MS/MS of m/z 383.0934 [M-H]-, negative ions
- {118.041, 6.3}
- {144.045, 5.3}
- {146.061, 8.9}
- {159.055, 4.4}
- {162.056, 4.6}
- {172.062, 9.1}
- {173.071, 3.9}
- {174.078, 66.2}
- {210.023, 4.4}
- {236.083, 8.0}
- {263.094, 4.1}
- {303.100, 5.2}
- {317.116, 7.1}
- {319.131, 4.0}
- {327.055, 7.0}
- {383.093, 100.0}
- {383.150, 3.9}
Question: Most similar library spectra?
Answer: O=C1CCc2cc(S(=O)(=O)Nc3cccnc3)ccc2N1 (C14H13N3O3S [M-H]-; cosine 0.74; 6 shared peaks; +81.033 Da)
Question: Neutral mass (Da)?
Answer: 384.1005
Question: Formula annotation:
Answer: C17H16N6O3S
Question: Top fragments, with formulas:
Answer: 210.023 C9H8NO3S-, 174.078 C8H8N5-, 172.062 C8H6N5-, 146.061 C9H8NO-
Question: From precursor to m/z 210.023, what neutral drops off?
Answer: C8H7N5
Question: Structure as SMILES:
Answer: Cn1cnnc1-c1cncc(NS(=O)(=O)c2ccc3c(c2)CCC(=O)N3)c1
Question: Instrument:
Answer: Orbitrap ID-X
Question: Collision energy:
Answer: stepped or merged NCE 20/60
